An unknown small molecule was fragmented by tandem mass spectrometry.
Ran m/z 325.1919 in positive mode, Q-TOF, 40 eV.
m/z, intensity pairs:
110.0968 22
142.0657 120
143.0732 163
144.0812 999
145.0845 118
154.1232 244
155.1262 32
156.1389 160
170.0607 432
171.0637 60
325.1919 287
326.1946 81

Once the [M+H]+ adduct is accounted for, M = 325.1919 - 1.0073 = 324.1846 Da.
Mass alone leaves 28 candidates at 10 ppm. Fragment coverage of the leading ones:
C17H25FN2O3 -0.9 ppm, 65%
C20H24N2O2 +2.6 ppm, 88%
C15H25ClN6 +5.2 ppm, 67%
C13H21FN8O +7.4 ppm, 70%
C17H28N2O2S -7.8 ppm, 65%
Formula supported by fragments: C20H24N2O2, +2.6 ppm, RDBE 10.
Peak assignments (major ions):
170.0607 C11H8NO+, loss of C9H17NO
156.1389 C9H18NO+, loss of C11H7NO
154.1232 C9H16NO+, loss of C11H9NO
144.0812 C10H10N+, loss of C10H15NO2
143.0732 C10H9N+, loss of C10H16NO2
142.0657 C10H8N+, loss of C10H17NO2
Identity: 1-[3-(oxan-4-yl)pyrrolidin-1-yl]-2-(quinolin-3-yl)ethan-1-one, C20H24N2O2, structure O=C(Cc1cnc2ccccc2c1)N1CCC(C2CCOCC2)C1.
